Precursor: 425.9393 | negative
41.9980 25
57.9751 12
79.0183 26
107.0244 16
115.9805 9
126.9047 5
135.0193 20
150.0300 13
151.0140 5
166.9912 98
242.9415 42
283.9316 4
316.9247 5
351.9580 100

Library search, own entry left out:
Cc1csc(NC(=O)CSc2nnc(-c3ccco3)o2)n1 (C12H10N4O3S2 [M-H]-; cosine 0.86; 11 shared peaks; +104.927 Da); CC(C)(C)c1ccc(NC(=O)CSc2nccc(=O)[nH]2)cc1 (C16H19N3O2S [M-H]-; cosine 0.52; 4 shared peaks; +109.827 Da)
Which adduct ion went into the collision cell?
[M-H]-
Empirical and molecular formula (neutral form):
C14H10IN3O3S
Assign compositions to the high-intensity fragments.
166.9912 C6H3N2O2S-; 135.0193 C6H3N2O2-; 41.9980 CNO-
Going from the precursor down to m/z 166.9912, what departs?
C8H6INO
Which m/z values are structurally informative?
126.9047 = iodide, 41.9980 = cyanate
What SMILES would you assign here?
O=C(CSc1nnc(-c2ccco2)o1)Nc1ccc(I)cc1
Instrument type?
Orbitrap ID-X
Which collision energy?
30% (normalized)
